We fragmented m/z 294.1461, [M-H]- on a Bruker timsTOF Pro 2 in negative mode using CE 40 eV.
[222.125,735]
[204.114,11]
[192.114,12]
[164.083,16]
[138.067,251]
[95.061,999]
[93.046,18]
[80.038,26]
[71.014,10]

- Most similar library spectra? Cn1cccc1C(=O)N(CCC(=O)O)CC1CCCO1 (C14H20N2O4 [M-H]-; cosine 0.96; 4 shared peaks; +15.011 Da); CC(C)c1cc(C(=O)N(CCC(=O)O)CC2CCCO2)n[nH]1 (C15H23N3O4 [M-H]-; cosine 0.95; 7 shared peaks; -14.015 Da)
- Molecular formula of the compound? C14H21N3O4
- Assign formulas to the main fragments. 222.125 C11H16N3O2-, 138.067 C6H8N3O-, 95.061 C5H7N2-
- Structure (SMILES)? CCc1cc(C(=O)N(CCC(=O)O)CC2CCCO2)n[nH]1
